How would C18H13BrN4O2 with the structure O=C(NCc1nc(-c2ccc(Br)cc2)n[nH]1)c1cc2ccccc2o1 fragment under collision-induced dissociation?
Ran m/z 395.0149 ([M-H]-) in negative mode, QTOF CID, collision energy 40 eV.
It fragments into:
395.014:14[C18H12BrN4O2-] 277.971:6 276.973:100[C10H6BrN4O-] 251.978:29 248.979:32[C9H6BrN4-] 221.967:66[C8H5BrN3-] 160.039:14[C9H6NO2-] 117.034:20[C8H5O-]
